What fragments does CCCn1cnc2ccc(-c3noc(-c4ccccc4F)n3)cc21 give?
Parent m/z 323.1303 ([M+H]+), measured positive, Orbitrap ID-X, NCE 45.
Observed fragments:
mass_to_charge: [281.0834, 123.0240, 160.0505, 323.1303, 202.0975, 144.0556]
rel: [100, 50, 33, 25, 9, 4]
ion: ["C15H10FN4O+", null, null, "C18H16FN4O+", null, null]
